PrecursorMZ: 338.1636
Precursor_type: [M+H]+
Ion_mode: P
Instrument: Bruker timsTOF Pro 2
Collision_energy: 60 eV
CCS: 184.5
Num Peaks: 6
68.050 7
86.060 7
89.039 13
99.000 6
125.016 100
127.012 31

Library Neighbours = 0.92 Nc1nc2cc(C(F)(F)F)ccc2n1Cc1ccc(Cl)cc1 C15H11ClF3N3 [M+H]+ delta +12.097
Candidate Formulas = C14H27NO6S (+1.2 ppm), C17H24ClN3O2 (+1.8 ppm), C14H24FNO7 (+7.8 ppm), C12H22ClF2N7 (-8.9 ppm), C13H20ClN9 (+9.8 ppm); 38 CHNOPSFCl formulas within 10 ppm
Formula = C17H24ClN3O2
Fragments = 125.016 C7H6Cl+; 89.039 C7H5+; 68.050 C4H6N+
Groups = amide, alcohol, secondary amine, tertiary amine, benzene ring, piperidine, pyrrolidine
Smiles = C1NC(C(=O)NC2CCN(Cc3ccc(Cl)cc3)CC2)CC1O
